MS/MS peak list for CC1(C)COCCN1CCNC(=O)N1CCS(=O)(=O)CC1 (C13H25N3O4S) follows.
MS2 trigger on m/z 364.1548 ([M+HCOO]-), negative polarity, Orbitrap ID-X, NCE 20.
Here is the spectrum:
BEGIN PEAKS
Masse 44.9977 Int. 88
Masse 134.0276 Int. 42 = C4H8NO2S-
Masse 226.1559 Int. 4 = C11H20N3O2-
Masse 318.1493 Int. 100 = C13H24N3O4S-
Masse 364.1553 Int. 3
END PEAKS
